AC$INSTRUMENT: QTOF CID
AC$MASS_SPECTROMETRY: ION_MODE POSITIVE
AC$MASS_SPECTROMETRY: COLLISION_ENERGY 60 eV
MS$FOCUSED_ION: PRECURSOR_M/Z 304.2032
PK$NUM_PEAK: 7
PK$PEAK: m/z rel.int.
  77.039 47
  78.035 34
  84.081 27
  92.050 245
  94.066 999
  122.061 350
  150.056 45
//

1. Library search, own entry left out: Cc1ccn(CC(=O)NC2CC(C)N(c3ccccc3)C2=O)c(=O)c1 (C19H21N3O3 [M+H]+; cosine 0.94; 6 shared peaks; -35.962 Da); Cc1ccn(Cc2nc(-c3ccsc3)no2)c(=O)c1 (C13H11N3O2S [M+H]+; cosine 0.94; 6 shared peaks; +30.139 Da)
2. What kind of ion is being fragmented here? [M+H]+
3. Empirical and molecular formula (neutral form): C17H25N3O2
4. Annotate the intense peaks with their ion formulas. 150.056 C8H8NO2+, 122.061 C7H8NO+, 94.066 C6H8N+, 92.050 C6H6N+, 77.039 C6H5+
5. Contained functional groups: amide; secondary amine; pyridine; piperidine; pyrrolidine
6. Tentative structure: Cc1ccn(CC(=O)N2CCCCC2C2CCNC2)c(=O)c1
